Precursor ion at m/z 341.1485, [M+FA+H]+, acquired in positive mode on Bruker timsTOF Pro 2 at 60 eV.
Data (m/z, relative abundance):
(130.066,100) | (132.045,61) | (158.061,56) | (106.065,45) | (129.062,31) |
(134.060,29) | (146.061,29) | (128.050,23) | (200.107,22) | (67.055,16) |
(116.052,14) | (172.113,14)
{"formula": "C18H18N2O2", "fragments": "158.061 C10H8NO+, 132.045 C8H6NO+, 130.066 C9H8N+", "smiles": "N#Cc1ccc(OCC(=O)NCCCc2ccccc2)cc1"}
